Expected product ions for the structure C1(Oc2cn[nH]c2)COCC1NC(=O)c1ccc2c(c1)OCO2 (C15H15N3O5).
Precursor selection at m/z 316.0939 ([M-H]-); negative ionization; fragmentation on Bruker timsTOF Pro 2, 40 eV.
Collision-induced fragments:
82.0177|100% (C3H2N2O-)
121.0304|34% (C7H5O2-)
91.0192|23% (C6H3O-)
206.0464|16% (C10H8NO4-)
83.0255|11% (C3H3N2O-)
164.0343|11% (C8H6NO3-)
84.0092|8% (C3H2NO2-)
93.0353|8% (C6H5O-)
Collision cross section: 173.5
